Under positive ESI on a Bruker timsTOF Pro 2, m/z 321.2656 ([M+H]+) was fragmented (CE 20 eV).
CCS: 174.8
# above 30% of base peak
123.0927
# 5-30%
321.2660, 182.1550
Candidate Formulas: C15H33FN4O2 (-1.3 ppm), C18H32N4O (+2.2 ppm), C16H37N2O2P (-2.9 ppm), C15H36N4OS (-8.3 ppm); 7 CHNOPSFCl formulas within 10 ppm
Formula: C18H32N4O
Rdbe: 5
Smiles: Cc1nn(C)c(C)c1CNCC1(N2CCCCC2)CCOCC1
Name: {[4-(piperidin-1-yl)oxan-4-yl]methyl}[(1,3,5-trimethyl-1H-pyrazol-4-yl)methyl]amine
